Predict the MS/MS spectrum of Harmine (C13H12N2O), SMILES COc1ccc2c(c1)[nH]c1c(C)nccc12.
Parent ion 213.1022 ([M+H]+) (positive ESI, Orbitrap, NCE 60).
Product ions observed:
S above 30% of base peak: 170.084 [C11H10N2+] | M 5-30%: 169.076 [C11H9N2+] 198.079 [C12H10N2O+] | W below 5%: 144.081 155.060 [C10H7N2+]
